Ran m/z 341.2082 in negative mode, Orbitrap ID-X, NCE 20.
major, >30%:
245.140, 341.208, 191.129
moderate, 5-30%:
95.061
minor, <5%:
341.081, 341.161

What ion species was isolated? [M-H]-. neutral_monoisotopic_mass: 342.2168. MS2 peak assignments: 245.140 C13H17N4O-, 191.129 C10H15N4-, 95.061 C5H7N2-. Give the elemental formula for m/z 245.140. C13H17N4O-. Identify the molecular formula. C18H26N6O. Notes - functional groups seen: amide, piperidine, pyrazole. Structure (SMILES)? c1c(C)nn(CCC(=O)N2CCCC(c3n[nH]c(C4CC4)n3)C2)c1C. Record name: 1-[3-(5-CYCLOPROPYL-4H-1,2,4-TRIAZOL-3-YL)PIPERIDIN-1-YL]-3-(3,5-DIMETHYL-1H-PYRAZOL-1-YL)PROPAN-1-ONE.
